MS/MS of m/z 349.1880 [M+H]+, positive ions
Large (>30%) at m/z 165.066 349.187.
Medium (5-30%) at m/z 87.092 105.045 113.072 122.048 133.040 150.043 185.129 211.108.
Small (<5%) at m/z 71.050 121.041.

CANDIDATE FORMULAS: C17H24N4O4 (+2.8 ppm), C15H29FN4S2 (-3.0 ppm), C15H26F2N4OS (+3.4 ppm), C22H24N2O2 (-8.8 ppm); 39 CHNOPSFCl formulas within 10 ppm
FORMULA: C17H24N4O4
PRECURSOR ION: C17H25N4O4+
SMILES: COc1ccc(NC(=O)N2CCN(C(=O)C3CCCO3)CC2)c(C)n1
NAME: N-(6-methoxy-2-methylpyridin-3-yl)-4-(oxolane-2-carbonyl)piperazine-1-carboxamide
INSTRUMENT: Bruker timsTOF Pro 2
COLLISION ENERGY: stepped 20/40/60 eV
CCS: 177.9
